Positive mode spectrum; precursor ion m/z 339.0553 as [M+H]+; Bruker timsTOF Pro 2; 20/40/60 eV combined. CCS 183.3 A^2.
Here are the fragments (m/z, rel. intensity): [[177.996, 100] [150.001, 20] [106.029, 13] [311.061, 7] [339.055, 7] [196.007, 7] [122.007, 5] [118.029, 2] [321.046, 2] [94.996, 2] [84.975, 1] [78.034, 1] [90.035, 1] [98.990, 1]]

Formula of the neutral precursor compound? C16H10N4O3S
SMILES: O=C(Nc1cccc(-c2nnco2)c1)c1csc(-c2ccoc2)n1
Name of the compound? 2-(furan-3-yl)-N-[3-(1,3,4-oxadiazol-2-yl)phenyl]-1,3-thiazole-4-carboxamide
